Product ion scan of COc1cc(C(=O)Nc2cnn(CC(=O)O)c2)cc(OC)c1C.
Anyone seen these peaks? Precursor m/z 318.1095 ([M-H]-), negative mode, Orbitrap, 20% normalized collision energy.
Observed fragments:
# tall (> 30 %)
274.119 [C14H16N3O3-]
# medium (5–30 %)
194.082 [C10H12NO3-] 318.109 [C15H16N3O5-] 259.096
# short (≤ 5 %)
247.108 41.998 [CNO-]
